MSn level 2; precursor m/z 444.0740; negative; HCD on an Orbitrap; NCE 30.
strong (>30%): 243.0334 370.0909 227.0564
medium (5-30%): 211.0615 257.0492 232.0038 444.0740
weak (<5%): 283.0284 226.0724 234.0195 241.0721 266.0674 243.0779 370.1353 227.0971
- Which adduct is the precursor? [M-H]-
- So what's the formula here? C20H14F3N5O2S
- Fragment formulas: 283.0284 C13H7N4O2S-, 257.0492 C12H9N4OS-
- Identify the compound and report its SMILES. O=C(CSc1nc2[nH]ncc2c(=O)n1-c1ccccc1)Nc1cccc(C(F)(F)F)c1
